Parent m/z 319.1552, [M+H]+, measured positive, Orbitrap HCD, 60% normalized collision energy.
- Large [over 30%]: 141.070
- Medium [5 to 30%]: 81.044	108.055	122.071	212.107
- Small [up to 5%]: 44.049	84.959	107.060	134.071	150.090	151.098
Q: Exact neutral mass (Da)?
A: 318.1481
Q: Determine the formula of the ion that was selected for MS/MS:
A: C19H19N4O+
Q: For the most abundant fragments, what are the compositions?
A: 212.107 C14H14NO+, 151.098 C7H11N4+, 141.070 C11H9+, 122.071 C6H8N3+, 108.055 C5H6N3+, 44.049 C2H6N+
Q: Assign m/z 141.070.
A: C11H9+
Q: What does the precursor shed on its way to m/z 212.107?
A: C5H5N3
Q: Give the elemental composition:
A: C19H18N4O
Q: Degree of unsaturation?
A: 13
Q: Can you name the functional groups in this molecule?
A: amide; benzene ring; imidazole; pyrazole
Q: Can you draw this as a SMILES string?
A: O=C(Cc1cccc2ccccc12)NCCn1ccn2nccc12
